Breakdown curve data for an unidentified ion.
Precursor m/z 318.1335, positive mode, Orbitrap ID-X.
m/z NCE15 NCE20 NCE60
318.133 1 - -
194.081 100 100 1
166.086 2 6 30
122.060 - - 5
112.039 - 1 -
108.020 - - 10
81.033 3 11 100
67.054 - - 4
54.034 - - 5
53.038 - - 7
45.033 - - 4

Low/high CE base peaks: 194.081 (C10H12NO3+) / 81.033 (C5H5O+).
- Adduct: [M+H]+
- Formula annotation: C17H19NO5
- What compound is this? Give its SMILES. COc1ccccc1OCc1ccc(C(=O)N2CCOCC2)o1
